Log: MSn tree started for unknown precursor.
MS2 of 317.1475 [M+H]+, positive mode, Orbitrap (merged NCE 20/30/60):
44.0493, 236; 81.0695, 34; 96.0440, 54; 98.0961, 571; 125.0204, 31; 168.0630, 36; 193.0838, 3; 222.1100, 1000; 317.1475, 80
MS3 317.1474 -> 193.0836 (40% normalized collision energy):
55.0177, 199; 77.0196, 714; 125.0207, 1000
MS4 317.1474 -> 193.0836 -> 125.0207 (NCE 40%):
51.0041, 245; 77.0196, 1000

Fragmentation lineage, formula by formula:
C15H20F3N2O2+ -(C6H8N2O)-> C9H12F3O+ -(C5H8)-> C4H4F3O+
Question: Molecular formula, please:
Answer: C15H19F3N2O2
Question: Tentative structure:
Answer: O=C(CCC(F)(F)F)N1CCCC(COc2ccncc2)C1
